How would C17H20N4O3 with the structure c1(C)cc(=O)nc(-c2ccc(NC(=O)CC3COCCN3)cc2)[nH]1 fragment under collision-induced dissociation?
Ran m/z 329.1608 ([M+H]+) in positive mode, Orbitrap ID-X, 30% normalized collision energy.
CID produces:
strong (>30%): 86.0599 [C4H8NO+] 244.1078 [C13H14N3O2+]
medium (5-30%): 202.0973 [C11H12N3O+]
weak (<5%): 84.0443 [C4H6NO+]
